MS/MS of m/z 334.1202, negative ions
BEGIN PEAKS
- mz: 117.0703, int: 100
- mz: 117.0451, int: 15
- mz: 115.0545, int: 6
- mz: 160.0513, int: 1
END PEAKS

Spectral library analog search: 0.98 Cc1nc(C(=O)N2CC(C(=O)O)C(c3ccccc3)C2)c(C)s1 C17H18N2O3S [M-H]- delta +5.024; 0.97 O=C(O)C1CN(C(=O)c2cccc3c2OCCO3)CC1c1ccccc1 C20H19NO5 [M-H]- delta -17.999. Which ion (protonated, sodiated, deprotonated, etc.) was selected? [M-H]-. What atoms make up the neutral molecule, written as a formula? C19H17N3O3. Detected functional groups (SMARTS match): carboxylic acid, amide, benzene ring, pyridine, pyrrolidine, pyrazole. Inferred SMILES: O=C(O)C1CN(C(=O)c2cnn3ccccc23)CC1c1ccccc1. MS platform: Bruker timsTOF Pro 2. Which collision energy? 40 eV. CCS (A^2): 184.6.
